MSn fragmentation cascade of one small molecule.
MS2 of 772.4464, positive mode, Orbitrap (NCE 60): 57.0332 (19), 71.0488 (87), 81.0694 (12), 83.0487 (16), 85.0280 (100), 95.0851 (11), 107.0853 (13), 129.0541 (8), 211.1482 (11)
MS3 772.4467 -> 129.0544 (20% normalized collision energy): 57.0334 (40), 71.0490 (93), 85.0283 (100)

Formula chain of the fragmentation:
C39H66NO14+ -(C33H57NO11)-> C6H9O3+
adduct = [M+NH4]+
formula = C39H62O14
smiles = CC1CCC2(OC1)OC1CC3C4CC(=O)C5CC(OC6OC(CO)C(O)C(O)C6OC6OC(C)C(O)C(O)C6O)CCC5(C)C4CCC3(C)C1(O)C2C
name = 25(R)-3
